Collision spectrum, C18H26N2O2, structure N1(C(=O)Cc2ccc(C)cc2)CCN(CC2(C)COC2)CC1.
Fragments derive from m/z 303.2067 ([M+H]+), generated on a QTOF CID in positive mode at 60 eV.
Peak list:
# m/e | Abund | label
70.0665 | 21 | C4H8N+
77.0397 | 157 | C6H5+
79.0552 | 187 | C6H7+
84.0696 | 21 | C4H8N2+
99.0928 | 71 | C5H11N2+
103.0554 | 154 | C8H7+
105.0708 | 999 | C8H9+
128.1068 | 26 | C7H14NO+
171.1497 | 25 | C9H19N2O+
